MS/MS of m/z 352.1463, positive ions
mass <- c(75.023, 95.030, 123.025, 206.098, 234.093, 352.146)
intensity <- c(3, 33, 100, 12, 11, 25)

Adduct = [M+H]+
Formula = C20H18FN3O2
Fragments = 234.093 C13H13FNO2+, 206.098 C12H13FNO+, 123.025 C7H4FO+, 95.030 C6H4F+, 75.023 C6H3+
Groups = amide, nitrile, benzene ring, piperidine, aryl fluoride
Smiles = N#Cc1ccc(NC(=O)C2CCN(C(=O)c3ccc(F)cc3)CC2)cc1
Instrument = Bruker timsTOF Pro 2
Collision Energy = 20/40/60 eV combined
Ccs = 192.9
